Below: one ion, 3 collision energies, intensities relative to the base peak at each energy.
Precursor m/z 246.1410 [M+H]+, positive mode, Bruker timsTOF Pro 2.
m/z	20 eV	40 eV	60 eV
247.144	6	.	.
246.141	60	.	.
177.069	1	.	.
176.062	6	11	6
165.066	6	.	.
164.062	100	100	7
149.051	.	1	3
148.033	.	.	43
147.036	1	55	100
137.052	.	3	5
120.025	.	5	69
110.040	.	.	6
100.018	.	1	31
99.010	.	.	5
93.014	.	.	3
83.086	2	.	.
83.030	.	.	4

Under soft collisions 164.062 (C8H7FN3+) leads; under hard collisions 147.036 (C8H4FN2+) leads.
1. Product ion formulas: 176.062 C9H7FN3+, 164.062 C8H7FN3+, 147.036 C8H4FN2+
2. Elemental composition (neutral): C14H16FN3
3. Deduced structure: CCC(Nc1ncnc2ccc(F)cc12)C1CC1
